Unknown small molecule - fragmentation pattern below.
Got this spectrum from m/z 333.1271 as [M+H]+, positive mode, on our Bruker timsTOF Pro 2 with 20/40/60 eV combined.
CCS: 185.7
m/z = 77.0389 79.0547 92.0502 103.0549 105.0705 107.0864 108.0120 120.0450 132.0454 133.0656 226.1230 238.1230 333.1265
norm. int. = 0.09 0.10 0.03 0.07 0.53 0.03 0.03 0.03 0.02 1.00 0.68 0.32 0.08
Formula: C17H20N2O3S
Smiles: Cc1cc(C)cc(C(=O)Nc2ccc(CNS(C)(=O)=O)cc2)c1
